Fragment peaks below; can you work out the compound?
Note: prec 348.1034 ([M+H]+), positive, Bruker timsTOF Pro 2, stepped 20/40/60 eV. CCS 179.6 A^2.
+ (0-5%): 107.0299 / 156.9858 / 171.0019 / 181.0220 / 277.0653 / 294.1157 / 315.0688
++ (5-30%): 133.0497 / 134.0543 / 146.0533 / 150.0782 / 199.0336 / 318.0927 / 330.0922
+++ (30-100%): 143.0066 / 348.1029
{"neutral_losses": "H2O (water) to 330.0922; CH2O (formaldehyde) to 318.0927", "formula": "C16H15ClFN5O", "smiles": "Cn1ncc2c(NC3CCOC3c3ccc(Cl)c(F)c3)ncnc21"}
